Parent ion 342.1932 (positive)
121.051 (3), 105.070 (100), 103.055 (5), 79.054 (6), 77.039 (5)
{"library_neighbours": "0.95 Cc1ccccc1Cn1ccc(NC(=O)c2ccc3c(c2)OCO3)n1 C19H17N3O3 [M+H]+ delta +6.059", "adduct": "[M+H]+", "neutral_mass": "341.1852", "formula": "C18H23N5O2", "diagnostic_ions": "77.039 = phenyl", "smiles": "Cc1ccc(CN(CCO)C(=O)Nc2nn(C(C)C)cc2C#N)cc1", "name": "3-[4-cyano-1-(propan-2-yl)-1H-pyrazol-3-yl]-1-(2-hydroxyethyl)-1-[(4-methylphenyl)methyl]urea", "instrument": "Bruker timsTOF Pro 2", "collision_energy": "40 eV", "ccs": "187.9"}
